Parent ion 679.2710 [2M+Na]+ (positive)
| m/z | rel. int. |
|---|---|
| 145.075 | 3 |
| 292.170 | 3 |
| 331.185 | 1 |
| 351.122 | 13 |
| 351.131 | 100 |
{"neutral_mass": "328.1399", "formula": "C16H19F3N2O2", "smiles": "O1CCN(c2ccc(C(=O)NCC3CC(F)(F)C3)cc2F)CC1", "name": "N-[(3,3-difluorocyclobutyl)methyl]-3-fluoro-4-(morpholin-4-yl)benzamide", "instrument": "Bruker timsTOF Pro 2", "collision_energy": "40 eV", "ccs": "262.1"}
